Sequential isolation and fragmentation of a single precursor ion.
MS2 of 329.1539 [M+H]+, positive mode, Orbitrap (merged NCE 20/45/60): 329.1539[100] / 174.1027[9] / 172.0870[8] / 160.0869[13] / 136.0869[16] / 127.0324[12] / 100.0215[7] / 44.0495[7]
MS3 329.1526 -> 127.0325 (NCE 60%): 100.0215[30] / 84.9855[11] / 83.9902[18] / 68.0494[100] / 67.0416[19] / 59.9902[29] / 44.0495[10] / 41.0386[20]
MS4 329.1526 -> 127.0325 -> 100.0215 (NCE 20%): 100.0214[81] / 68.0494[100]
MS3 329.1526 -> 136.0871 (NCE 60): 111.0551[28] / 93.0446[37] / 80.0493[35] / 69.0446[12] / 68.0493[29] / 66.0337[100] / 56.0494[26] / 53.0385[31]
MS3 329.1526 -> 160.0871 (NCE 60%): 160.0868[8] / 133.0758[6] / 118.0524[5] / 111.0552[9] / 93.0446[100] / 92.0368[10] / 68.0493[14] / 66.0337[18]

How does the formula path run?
C16H21N6S+ -(C11H14N4)-> C5H7N2S+ -(CHN)-> C4H6NS+
C16H21N6S+ -(C9H11N3S)-> C7H10N3+
C16H21N6S+ -(C7H11N3S)-> C9H10N3+
Proposed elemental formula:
C16H20N6S
Translate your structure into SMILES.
Cc1ccnc(N2CC3CN(c4nc(C5CC5)ns4)CC3C2)n1
